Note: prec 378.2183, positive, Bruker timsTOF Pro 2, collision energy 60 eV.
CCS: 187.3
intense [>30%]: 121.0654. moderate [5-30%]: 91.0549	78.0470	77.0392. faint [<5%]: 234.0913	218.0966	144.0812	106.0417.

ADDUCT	[M+H]+
NEUTRAL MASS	377.2103
CANDIDATE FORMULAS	C23H27N3O2 (+1.8 ppm), C15H28F5N3O2 (+2.3 ppm), C20H31ClF3N (+3.5 ppm), C15H31N5O4S (+3.6 ppm); 43 CHNOPSFCl formulas within 10 ppm
FORMULA	C23H27N3O2
SMILES	COc1ccc(CN2CCCN(C(=O)Cc3c[nH]c4ccccc34)CC2)cc1
